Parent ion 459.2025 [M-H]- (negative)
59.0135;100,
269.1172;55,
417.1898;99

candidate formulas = C25H32O8 (+0.1 ppm), C18H38ClN2O7P (-1.6 ppm), C17H38FN4O3PS2 (-2.0 ppm); 94 CHNOPSFCl formulas within 5 ppm
formula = C25H32O8
fragments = 417.1898 C23H29O7-, 269.1172 C17H17O3-, 59.0135 C2H3O2-
neutral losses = C2H2O (ketene) to 417.1898
diagnostic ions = 59.0135 = acetate or sugar cross-ring ion
smiles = c12cc(C(C)C)cc(O)c1C1(C)C(OC(C)=O)CCC(C)(C(=O)OC)C1C(OC(C)=O)C2=O
instrument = Orbitrap ID-X
collision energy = NCE 20/30/60 merged
